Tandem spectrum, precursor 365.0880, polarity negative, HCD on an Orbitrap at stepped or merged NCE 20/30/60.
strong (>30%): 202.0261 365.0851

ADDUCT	[M-H]-
CANDIDATE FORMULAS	C17H18O9 (+0.5 ppm), C10H24ClN2O8P (-1.6 ppm), C10H15F5N4O5 (-2.7 ppm), C23H20Cl2 (+2.9 ppm), C15H21Cl2F5 (+3.4 ppm); 71 CHNOPSFCl formulas within 5 ppm
FORMULA	C17H18O9
SMILES	O=C(O)c1cc(OC2OC(CO)C(O)C(O)C2O)c2ccccc2c1O
NAME	Rubinaphthin A
MAIN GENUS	Rubia
